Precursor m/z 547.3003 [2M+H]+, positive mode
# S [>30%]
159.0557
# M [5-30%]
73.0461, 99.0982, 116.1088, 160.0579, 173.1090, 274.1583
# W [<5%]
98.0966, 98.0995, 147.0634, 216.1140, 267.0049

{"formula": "C15H19N3O2", "smiles": "Cc1cccc2c(C(=O)N3CCCOC(C)C3)n[nH]c12", "name": "7-methyl-3-(2-methyl-1,4-oxazepane-4-carbonyl)-1H-indazole", "instrument": "Bruker timsTOF Pro 2", "collision_energy": "60 eV", "ccs": "223.3"}
